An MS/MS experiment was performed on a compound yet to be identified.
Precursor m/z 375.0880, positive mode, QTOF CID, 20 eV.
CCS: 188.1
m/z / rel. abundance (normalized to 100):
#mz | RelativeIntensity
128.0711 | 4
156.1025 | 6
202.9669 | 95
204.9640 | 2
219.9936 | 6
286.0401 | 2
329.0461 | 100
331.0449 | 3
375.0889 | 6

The [M+H]+ assignment implies a neutral mass of 375.0880 - 1.0073 = 374.0807 Da.
Within 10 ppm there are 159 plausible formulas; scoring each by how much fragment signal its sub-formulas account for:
C11H17ClF2N4O6 +0.7 ppm, 51%
C10H17F2N4O7P +1.2 ppm, 51%
C8H19F4N4O4PS +1.7 ppm, 97%
C16H20Cl2N2O4 +1.9 ppm, 97%
Result: C16H20Cl2N2O4 (+1.9 ppm, RDBE 7). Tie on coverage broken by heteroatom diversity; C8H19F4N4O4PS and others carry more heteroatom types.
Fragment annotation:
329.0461 C14H15Cl2N2O3+, loss of ethanol (C2H6O)
219.9936 C8H8Cl2NO2+, loss of C8H13NO2
202.9669 C8H5Cl2O2+, loss of C8H16N2O2
156.1025 C8H14NO2+, loss of C8H7Cl2NO2
128.0711 C6H10NO2+, loss of C10H11Cl2NO2
Annotated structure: ethyl 4-(3,5-dichloro-4-methoxybenzamido)piperidine-1-carboxylate (C16H20Cl2N2O4), N1(C(=O)OCC)CCC(NC(=O)c2cc(Cl)c(OC)c(Cl)c2)CC1
